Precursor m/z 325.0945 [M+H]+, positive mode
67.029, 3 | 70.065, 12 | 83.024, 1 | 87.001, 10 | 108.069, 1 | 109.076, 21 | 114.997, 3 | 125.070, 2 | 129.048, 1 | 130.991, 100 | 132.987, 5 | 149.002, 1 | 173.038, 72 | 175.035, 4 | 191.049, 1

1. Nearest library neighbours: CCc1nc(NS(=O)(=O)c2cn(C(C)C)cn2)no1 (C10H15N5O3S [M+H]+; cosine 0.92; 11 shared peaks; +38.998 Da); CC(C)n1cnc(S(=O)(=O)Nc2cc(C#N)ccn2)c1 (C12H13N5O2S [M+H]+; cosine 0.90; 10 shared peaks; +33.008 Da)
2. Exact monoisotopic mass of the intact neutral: 324.0868
3. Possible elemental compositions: C11H15F3N4O2S (+1.4 ppm), C11H18F2N4OS2 (-5.5 ppm), C10H13N8O3P (+7.4 ppm); 74 CHNOPSFCl formulas within 10 ppm
4. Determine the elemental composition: C11H15F3N4O2S
5. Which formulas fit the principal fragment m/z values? 173.038 C6H9N2O2S+; 130.991 C3H3N2O2S+; 114.997 C3H3N2OS+; 109.076 C6H9N2+; 87.001 C2H3N2S+; 67.029 C3H3N2+
6. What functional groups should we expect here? nitrile; sulfonamide; imidazole; trifluoromethyl
7. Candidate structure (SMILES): CC(C)n1cnc(S(=O)(=O)N(CCC#N)CC(F)(F)F)c1
8. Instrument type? Bruker timsTOF Pro 2
9. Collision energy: 40 eV
10. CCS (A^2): 161.7
